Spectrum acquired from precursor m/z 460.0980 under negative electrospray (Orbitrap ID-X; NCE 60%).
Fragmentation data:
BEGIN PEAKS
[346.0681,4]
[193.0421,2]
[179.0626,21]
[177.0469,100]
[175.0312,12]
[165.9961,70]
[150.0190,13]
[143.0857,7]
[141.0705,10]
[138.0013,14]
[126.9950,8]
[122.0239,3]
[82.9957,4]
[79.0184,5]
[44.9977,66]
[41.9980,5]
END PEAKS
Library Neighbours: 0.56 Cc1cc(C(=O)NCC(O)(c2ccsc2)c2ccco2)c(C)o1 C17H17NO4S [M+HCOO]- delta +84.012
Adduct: [M+HCOO]-
Neutral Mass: 415.1009
Candidate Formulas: C12H19F6N3O4S (-0.6 ppm), C13H26N3O6PS2 (-0.6 ppm), C28H14FNO2 (-2.6 ppm), C22H22ClNO3S (-2.6 ppm), C9H19F5N7O2PS (+4.6 ppm); 107 CHNOPSFCl formulas within 5 ppm
Formula: C22H22ClNO3S
Fragments: 179.0626 C11H12Cl-; 177.0469 C11H10Cl-; 175.0312 C11H8Cl-; 165.9961 C7H4NO2S-; 150.0190 C7H4NO3-; 143.0857 C11H11-; 141.0705 C11H9-; 138.0013 C6H4NOS-
Groups: amide, alcohol, benzene ring, furan, thiophene, aryl chloride
Smiles: O=C(NCC(O)(c1ccsc1)c1ccco1)C1(c2ccc(Cl)cc2)CCCC1
